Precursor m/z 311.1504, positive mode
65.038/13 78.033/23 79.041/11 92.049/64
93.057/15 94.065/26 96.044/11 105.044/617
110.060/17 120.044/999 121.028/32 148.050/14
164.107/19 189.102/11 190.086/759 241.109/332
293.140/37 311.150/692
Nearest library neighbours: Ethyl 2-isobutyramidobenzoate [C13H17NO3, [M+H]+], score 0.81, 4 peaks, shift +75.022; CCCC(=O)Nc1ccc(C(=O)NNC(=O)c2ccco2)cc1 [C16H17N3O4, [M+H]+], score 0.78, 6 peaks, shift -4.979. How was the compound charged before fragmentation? [M+H]+. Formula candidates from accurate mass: C17H18N4O2 (+0.5 ppm), C14H27FO2S2 (-1.7 ppm), C10H18N10S (-1.7 ppm), C12H18F4N4O (+4.7 ppm), C16H22O6 (+4.8 ppm); 17 CHNOPSFCl formulas within 5 ppm. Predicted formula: C17H18N4O2. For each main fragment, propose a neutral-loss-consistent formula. 190.086 C11H12NO2+; 120.044 C7H6NO+; 105.044 C6H5N2+. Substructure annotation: amide; benzene ring; pyridine. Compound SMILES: CCCC(=O)Nc1ccc(C(=O)NN=Cc2cccnc2)cc1. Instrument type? Orbitrap ID-X. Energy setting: stepped or merged NCE 20/30/60.
